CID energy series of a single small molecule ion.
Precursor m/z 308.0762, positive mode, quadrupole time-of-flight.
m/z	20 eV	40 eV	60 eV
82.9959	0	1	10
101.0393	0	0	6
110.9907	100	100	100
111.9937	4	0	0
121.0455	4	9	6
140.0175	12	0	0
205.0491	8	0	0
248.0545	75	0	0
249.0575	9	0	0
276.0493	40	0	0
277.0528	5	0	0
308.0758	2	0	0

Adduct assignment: [M+H]+
Give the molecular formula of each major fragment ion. 276.0493 C14H11FNO2S+, 248.0545 C13H11FNOS+
From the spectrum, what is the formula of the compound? C15H14FNO3S
Connectivity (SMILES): COC(=O)C(CNC(=O)c1cccs1)c1ccc(F)cc1
